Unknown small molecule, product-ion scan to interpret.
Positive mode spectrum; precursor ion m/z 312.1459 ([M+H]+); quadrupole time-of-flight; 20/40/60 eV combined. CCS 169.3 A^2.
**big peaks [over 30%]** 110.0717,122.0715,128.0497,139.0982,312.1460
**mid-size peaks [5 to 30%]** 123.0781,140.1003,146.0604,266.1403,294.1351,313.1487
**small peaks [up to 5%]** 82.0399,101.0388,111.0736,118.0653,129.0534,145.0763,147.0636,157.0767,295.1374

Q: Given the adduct [M+H]+, what is the neutral mass? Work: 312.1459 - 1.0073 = 311.1386 Da.
Candidates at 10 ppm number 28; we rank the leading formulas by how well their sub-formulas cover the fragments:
C16H17N5O2 +1.3 ppm, 83%
C13H18FN5O3 -2.4 ppm, 75%
C13H21N5O2S -9.6 ppm, 75%
Of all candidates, C16H17N5O2 explains the product ions best (+1.3 ppm, RDBE 11).
Proposed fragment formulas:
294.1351 C16H16N5O+, loss of water (H2O)
266.1403 C15H16N5+, loss of CH2O2
157.0767 C10H9N2+, loss of C6H9N3O2
146.0604 C9H8NO+, loss of C7H10N4O
145.0763 C9H9N2+, loss of C7H9N3O2
139.0982 C6H11N4+, loss of C10H7NO2
128.0497 C9H6N+, loss of C7H12N4O2
122.0715 C6H8N3+, loss of C10H10N2O2
110.0717 C5H8N3+, loss of C11H10N2O2
Each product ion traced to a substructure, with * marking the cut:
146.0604 *C1CC(=O)Nc2ccccc21
139.0982 *NCc1nnc2n1CCC2
122.0715 *Cc1nnc2n1CCC2
110.0717 *c1nnc2n1CCC2
So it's O=C1CC(C(=O)NCc2nnc3n2CCC3)c2ccccc2N1, which fits C16H17N5O2.
